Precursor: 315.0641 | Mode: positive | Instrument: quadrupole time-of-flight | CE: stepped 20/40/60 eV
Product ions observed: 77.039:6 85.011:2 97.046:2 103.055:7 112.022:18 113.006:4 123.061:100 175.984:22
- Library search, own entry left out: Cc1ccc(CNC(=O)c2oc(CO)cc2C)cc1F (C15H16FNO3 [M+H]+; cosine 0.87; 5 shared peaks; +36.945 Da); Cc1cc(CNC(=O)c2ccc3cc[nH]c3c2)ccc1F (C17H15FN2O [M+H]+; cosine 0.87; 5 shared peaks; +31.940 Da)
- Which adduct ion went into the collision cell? [M+H]+
- Formula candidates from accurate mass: C13H15FN2O2S2 (+2.9 ppm), C10H14ClF3N4S (-3.7 ppm), C8H7F5N6O2 (+5.6 ppm), C9H16Cl2N4O4 (+6.3 ppm); 80 CHNOPSFCl formulas within 10 ppm
- What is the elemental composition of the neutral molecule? C13H15FN2O2S2
- Label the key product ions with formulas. 175.984 C5H6NO2S2+; 123.061 C8H8F+; 112.022 C5H6NS+
- Proposed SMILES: Cc1cc(CNCc2ccc(S(N)(=O)=O)s2)ccc1F
